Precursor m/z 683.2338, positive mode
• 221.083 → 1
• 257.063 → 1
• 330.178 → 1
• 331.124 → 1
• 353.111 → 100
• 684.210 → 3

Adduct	[2M+Na]+
Formula	C17H18N2O5
Rdbe	10
Instrument	Bruker timsTOF Pro 2
Collision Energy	stepped 20/40/60 eV
Ccs	237.4
